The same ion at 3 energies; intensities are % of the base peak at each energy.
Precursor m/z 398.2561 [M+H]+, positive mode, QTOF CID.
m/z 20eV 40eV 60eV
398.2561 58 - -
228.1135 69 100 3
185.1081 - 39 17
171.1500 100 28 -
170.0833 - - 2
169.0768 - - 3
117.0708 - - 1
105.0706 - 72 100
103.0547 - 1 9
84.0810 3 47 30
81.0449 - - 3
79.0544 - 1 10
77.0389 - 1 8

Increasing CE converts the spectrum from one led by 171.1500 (C9H19N2O+) to one led by 105.0706 (C8H9+).
fragments: 228.1135 C13H14N3O+, 185.1081 C12H13N2+, 171.1500 C9H19N2O+, 105.0706 C8H9+, 84.0810 C5H10N+
formula: C22H31N5O2
smiles: O=C(NCc1nccn1CCc1ccccc1)N1CCCC1CN1CCOCC1
